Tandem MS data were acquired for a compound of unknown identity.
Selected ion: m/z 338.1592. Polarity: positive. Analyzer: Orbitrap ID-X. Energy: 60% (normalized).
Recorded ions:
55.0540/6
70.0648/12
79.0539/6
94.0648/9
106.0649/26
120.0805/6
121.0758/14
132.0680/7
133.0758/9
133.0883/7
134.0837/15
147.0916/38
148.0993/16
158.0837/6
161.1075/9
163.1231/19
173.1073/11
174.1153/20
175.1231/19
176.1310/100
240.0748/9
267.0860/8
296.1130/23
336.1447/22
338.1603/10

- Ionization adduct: [M+H]+
- Elemental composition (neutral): C16H18F3N5
- Structure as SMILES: Cc1cc(CNc2nccc(C(F)(F)F)n2)cc(N2CCCC2)n1
